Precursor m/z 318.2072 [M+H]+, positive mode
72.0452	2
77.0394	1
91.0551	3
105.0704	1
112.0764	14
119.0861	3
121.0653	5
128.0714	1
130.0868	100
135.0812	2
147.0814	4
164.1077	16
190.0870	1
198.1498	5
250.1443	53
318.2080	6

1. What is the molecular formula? C19H27NO3
2. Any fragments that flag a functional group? 91.0551 = benzyl/tropylium
3. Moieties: amide, benzene ring
4. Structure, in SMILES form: CCC(OC1CCCC1)C(=O)N1CCOc2ccc(C)cc2C1
5. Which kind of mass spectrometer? Bruker timsTOF Pro 2
6. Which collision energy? 20/40/60 eV combined
7. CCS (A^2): 173.9
